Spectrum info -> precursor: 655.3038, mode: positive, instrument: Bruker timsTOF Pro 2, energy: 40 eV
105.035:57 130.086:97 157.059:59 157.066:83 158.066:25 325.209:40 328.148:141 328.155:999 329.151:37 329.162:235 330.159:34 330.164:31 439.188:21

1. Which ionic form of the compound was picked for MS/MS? [2M+H]+
2. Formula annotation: C19H21NO4
3. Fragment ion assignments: 328.155 C19H22NO4+, 157.066 C11H9O+, 130.086 C6H12NO2+, 105.035 C7H5O+
4. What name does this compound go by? 3-methyl-1-[3-(5-phenylfuran-2-yl)propanoyl]pyrrolidine-3-carboxylic acid
5. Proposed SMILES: CC1(C(=O)O)CCN(C(=O)CCc2ccc(-c3ccccc3)o2)C1
